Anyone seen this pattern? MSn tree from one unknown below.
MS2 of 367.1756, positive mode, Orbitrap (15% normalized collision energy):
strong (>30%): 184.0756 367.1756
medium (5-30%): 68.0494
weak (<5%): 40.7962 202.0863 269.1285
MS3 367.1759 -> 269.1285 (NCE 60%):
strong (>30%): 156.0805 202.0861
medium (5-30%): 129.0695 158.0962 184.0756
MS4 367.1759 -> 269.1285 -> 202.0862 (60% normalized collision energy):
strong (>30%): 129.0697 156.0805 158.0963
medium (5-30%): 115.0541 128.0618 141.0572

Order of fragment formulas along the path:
C20H23N4O3+ -(C4H6N2O)-> C16H17N2O2+
Q: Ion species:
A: [M+H]+
Q: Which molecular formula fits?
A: C20H22N4O3
Q: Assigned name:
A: (3R,5R)-1-(2,7-dimethylquinoline-3-carbonyl)-5-(5-ethyl-1,3,4-oxadiazol-2-yl)pyrrolidin-3-ol
Q: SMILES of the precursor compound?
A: CCc1nnc(C2CC(O)CN2C(=O)c2cc3ccc(C)cc3nc2C)o1
